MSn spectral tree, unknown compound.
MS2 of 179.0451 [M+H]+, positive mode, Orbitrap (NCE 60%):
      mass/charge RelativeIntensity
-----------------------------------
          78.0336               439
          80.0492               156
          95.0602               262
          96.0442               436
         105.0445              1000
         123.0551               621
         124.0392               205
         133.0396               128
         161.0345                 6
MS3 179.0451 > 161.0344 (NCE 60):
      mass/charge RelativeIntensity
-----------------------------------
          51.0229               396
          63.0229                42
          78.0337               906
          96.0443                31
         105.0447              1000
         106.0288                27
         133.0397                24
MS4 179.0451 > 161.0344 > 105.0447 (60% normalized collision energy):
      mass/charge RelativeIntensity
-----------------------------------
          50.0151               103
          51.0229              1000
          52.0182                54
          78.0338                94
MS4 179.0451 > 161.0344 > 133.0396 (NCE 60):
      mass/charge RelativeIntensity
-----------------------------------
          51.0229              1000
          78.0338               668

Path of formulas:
C8H7N2O3+ -(H2O)-> C8H5N2O2+ -(C2O2)-> C6H5N2+
C8H7N2O3+ -(H2O)-> C8H5N2O2+ -(CO)-> C7H5N2O+
- Empirical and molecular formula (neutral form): C8H6N2O3
- Tentative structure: O=C1Cc2c(C(=O)O)ccnc2N1
